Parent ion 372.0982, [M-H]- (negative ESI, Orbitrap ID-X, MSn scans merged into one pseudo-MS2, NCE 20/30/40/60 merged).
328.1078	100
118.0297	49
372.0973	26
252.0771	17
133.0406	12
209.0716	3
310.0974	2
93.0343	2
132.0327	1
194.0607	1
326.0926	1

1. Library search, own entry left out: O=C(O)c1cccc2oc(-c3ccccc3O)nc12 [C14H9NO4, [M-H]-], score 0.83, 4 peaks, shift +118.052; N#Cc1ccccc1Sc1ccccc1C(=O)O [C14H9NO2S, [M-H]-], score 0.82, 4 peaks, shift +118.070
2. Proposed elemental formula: C21H15N3O4
3. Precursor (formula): C21H14N3O4-
4. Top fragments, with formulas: 328.1078 C20H14N3O2-; 252.0771 C14H10N3O2-
5. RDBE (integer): 16
6. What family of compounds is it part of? Azoles / Triazoles
7. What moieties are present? carboxylic acid; phenol; benzene ring
8. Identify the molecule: Deferasirox
9. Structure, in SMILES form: O=C(O)c1ccc(-n2nc(-c3ccccc3O)nc2-c2ccccc2O)cc1
